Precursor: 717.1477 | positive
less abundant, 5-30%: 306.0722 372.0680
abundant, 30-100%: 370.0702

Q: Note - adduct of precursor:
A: [2M+Na]+
Q: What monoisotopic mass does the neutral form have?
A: 347.0803
Q: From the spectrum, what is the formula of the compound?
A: C15H16F3NO3S
Q: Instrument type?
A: Bruker timsTOF Pro 2
Q: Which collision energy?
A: 40 eV
Q: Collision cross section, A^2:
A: 252.0
